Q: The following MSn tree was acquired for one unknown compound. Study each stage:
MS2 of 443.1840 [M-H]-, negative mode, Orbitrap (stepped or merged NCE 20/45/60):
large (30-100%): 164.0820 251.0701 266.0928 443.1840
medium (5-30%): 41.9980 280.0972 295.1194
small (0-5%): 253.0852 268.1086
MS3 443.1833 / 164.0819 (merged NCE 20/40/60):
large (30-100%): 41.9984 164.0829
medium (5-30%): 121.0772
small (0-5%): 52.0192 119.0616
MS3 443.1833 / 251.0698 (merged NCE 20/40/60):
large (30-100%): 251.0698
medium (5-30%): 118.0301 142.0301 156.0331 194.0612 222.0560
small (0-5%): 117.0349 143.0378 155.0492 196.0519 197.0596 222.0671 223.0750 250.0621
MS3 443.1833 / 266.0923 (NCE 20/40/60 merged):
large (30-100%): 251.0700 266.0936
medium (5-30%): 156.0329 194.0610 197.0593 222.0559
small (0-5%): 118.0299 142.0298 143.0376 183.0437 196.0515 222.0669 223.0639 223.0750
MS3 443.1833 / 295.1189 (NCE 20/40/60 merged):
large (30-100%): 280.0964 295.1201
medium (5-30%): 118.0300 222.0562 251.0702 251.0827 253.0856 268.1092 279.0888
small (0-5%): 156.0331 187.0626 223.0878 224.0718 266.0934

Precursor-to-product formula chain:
C24H23N6O3-, minus C12H16O2 gives C12H7N6O-
C24H23N6O3-, minus C9H11N3O gives C15H12N3O2-
C24H23N6O3-, minus C8H8N2O gives C16H15N4O2-
FORMULA: C24H24N6O3
SMILES: [nH]1nc(C(=O)N2CCc3nc4cc(-c5ccc(OC)cc5)[nH]n4c(=O)c3C2)c2c1CCCC2
